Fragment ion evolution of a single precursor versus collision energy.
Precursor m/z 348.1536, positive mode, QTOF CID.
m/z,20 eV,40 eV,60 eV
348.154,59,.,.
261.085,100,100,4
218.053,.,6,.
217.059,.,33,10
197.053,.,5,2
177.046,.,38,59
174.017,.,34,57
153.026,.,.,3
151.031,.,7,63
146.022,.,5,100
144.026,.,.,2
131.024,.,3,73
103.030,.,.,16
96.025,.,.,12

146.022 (C6H3F3N+) becomes the base peak at high energy, while 261.085 (C11H12F3N2O2+) holds that role at low energy.
1. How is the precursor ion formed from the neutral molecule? [M+H]+
2. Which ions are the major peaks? 261.085 C11H12F3N2O2+; 217.059 C9H8F3N2O+; 174.017 C7H3F3NO+; 146.022 C6H3F3N+
3. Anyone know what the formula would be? C15H20F3N3O3
4. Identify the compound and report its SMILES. O=C(c1cccnc1C(F)(F)F)N(CCO)CCN1CCOCC1
